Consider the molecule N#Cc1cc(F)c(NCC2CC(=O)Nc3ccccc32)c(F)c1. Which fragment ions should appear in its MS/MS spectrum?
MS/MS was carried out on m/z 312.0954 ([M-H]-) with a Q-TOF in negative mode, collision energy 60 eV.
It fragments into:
Tall: m/z 144.0458
Medium: m/z 113.0144 116.0507 118.0099 128.0514 131.0376 133.0209 146.0613 153.0271
Short: m/z 86.0038 98.0030 100.0197 118.0664
Collision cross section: 170.8
